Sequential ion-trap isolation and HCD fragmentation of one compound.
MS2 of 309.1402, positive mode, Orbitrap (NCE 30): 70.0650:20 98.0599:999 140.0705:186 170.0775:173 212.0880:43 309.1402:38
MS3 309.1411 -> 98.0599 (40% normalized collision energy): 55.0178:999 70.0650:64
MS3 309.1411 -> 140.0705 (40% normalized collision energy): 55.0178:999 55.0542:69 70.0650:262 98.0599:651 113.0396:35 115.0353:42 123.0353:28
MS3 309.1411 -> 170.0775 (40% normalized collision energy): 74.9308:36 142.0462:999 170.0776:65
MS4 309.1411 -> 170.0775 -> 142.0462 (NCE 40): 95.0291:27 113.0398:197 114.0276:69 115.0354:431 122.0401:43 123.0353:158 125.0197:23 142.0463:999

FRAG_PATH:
C16H19F2N2O2+ -(C11H11F2NO)-> C5H8NO+
C16H19F2N2O2+ -(C9H9F2N)-> C7H10NO2+
C16H19F2N2O2+ -(C7H9NO2)-> C9H10F2N+ -(C2H4)-> C7H6F2N+
Identify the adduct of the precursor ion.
[M+H]+
State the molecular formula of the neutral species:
C16H18F2N2O2
Canonical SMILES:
c1c(F)c(F)cc2c1CCCN2C(=O)CC1CCCC(=O)N1
